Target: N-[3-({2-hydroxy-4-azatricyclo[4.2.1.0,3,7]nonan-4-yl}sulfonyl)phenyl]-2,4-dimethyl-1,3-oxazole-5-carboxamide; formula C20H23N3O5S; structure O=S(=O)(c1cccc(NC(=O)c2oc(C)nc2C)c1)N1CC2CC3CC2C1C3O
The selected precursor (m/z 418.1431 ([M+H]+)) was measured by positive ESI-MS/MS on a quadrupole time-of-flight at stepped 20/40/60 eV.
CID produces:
400.1336; 100%,
121.0893; 30%,
120.0815; 29%,
174.0560; 21%,
215.0822; 21%,
124.0402; 16%,
146.0607; 13%,
96.0453; 8%,
346.0863; 6%,
418.1438; 6%,
128.0505; 5%,
106.0661; 5%
